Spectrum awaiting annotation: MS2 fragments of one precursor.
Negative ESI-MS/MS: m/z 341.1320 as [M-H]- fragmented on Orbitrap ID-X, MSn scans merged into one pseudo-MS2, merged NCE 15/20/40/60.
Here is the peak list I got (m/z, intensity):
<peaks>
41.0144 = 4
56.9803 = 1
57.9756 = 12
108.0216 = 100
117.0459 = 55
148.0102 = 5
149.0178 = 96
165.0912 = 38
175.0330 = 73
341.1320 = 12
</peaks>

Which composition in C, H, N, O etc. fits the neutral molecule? C19H22N2O2S
Any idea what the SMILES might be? CCC(C)Oc1ccc(OCCSc2nc3ccccc3[nH]2)cc1
Identity: 4-(2-benzimidazol-2-ylthioethoxy)-1-(methylpropoxy)benzene
